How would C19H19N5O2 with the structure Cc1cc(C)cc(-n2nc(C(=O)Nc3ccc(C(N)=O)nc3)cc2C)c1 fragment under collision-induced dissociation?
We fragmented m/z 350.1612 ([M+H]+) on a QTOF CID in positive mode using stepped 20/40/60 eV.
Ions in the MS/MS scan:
faint: [144.081,158.097]
moderate: [145.088,169.077,170.085,213.103,262.128,277.146,350.162]
intense: [305.141,333.135]
Collision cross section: 198.4
